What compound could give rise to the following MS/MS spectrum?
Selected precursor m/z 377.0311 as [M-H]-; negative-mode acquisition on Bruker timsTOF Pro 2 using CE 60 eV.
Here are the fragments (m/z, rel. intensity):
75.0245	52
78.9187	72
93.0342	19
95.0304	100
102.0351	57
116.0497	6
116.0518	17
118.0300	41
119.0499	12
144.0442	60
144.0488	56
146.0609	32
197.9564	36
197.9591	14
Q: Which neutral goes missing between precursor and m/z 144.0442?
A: C8H9BrFNO
Q: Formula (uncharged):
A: C17H16BrFN2O2
Q: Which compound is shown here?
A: 3-[(4-bromophenyl)formamido]-N-[(2-fluorophenyl)methyl]propanamide
Q: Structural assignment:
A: O=C(CCNC(=O)c1ccc(Br)cc1)NCc1ccccc1F
